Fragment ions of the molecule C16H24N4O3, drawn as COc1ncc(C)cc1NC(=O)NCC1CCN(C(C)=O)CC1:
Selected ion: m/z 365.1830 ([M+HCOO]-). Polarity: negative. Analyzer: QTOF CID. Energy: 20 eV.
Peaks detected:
122.0454	2
122.0512	16
122.0567	2
137.0718	100
319.1783	95
Collision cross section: 196.8
